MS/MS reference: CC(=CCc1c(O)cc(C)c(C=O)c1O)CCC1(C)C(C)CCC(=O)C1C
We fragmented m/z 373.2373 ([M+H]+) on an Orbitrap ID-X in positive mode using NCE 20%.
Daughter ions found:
135.1170  40 "C10H15+" | 137.0599  155 "C8H9O2+" | 165.0549  999 "C9H9O3+" | 177.1642  159 "C13H21+" | 191.1798  70 "C14H23+" | 203.1799  50 "C15H23+" | 205.0867  57 "C12H13O3+" | 221.1906  74 "C15H25O+" | 285.1495  39 "C18H21O3+" | 345.2428  159 "C22H33O3+" | 355.2273  293 "C23H31O3+" | 373.2378  242 "C23H33O4+"
